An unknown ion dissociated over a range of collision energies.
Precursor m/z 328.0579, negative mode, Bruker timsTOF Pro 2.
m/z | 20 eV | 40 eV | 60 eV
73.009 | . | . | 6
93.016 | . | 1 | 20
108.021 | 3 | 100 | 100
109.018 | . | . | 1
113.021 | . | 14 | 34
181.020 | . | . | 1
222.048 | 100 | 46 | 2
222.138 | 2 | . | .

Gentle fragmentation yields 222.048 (C10H6F2N3O-) as the main ion, while stronger fragmentation makes 108.021 (C4H2N3O-) the main ion.
Adduct: [M-H]-
Fragments: 222.048 C10H6F2N3O-; 113.021 C6H3F2-; 108.021 C4H2N3O-
Formula: C13H13F2N3O3S
Smiles: CS(=O)(=O)CCn1ccc(NC(=O)c2ccc(F)c(F)c2)n1
